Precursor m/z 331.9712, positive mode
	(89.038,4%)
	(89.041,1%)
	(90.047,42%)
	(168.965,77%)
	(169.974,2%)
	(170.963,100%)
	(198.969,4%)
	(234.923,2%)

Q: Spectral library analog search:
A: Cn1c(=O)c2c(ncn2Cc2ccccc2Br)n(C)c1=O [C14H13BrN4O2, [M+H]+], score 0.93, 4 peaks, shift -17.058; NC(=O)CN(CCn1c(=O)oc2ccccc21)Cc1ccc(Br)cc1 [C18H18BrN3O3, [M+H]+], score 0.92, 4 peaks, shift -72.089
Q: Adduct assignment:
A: [M+H]+
Q: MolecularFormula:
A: C10H10BrN3O3S
Q: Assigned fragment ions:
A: 168.965 C7H6Br+; 90.047 C7H6+; 89.038 C7H5+
Q: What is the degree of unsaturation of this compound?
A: 7
Q: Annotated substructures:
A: sulfonamide, benzene ring, aryl bromide
Q: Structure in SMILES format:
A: Cc1ccc(Br)cc1S(=O)(=O)Nc1nonc1C
Q: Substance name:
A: 5-bromo-2-methyl-N-(4-methyl-1,2,5-oxadiazol-3-yl)benzene-1-sulfonamide
Q: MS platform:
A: Bruker timsTOF Pro 2
Q: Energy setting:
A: 40 eV
Q: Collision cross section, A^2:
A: 162.3
